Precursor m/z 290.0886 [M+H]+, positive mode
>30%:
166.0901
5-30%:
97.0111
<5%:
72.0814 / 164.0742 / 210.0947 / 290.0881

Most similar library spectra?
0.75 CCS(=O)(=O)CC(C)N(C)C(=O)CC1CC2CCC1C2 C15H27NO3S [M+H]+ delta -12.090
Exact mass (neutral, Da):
289.0806
What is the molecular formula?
C12H19NO3S2
What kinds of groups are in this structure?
amide, sulfone, thiophene
In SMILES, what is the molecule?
c1ccc(CC(=O)N(CC)C(C)CS(C)(=O)=O)s1
What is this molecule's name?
N-ethyl-N-(1-methanesulfonylpropan-2-yl)-2-(thiophen-2-yl)acetamide
Which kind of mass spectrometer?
Bruker timsTOF Pro 2
Which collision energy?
20 eV
Collision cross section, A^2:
159.8
